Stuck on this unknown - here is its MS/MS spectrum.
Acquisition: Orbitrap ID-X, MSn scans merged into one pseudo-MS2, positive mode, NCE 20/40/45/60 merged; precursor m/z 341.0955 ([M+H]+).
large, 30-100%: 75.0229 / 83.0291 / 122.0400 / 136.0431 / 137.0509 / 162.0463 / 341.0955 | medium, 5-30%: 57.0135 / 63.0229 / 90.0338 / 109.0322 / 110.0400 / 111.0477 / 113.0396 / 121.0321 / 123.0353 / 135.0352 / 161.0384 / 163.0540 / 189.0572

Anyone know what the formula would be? C16H10F2N6O. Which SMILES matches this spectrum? n1c(Nc2ccccc2F)c(Nc2ccccc2F)nc2nonc12.
